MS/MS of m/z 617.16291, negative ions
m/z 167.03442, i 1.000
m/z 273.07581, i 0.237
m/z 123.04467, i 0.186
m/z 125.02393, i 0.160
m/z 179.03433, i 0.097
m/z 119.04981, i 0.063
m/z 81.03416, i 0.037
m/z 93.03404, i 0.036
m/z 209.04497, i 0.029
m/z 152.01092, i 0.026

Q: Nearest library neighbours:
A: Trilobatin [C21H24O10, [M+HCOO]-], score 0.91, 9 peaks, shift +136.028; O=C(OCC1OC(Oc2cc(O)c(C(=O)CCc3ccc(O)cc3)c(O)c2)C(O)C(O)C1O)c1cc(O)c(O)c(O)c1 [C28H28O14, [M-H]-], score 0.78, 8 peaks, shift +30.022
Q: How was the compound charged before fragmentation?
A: [M+Cl]-
Q: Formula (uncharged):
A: C27H34O14
Q: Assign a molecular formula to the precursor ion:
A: C27H34ClO14-
Q: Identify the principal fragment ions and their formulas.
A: 273.07581 C15H13O5-; 167.03442 C8H7O4-; 123.04467 C7H7O2-
Q: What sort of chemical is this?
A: Flavonoid glycosides
Q: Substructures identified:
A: ketone, phenol, alcohol, glycoside, benzene ring
Q: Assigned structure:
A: C1(OC2C(Oc3cc(O)c(C(=O)CCc4ccc(O)cc4)c(O)c3)OC(CO)C(O)C2O)OC(C)C(O)C(O)C1O
Q: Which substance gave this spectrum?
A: naringin dihydrochalcone
Q: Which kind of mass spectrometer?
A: Orbitrap ID-X
Q: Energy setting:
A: NCE 60%
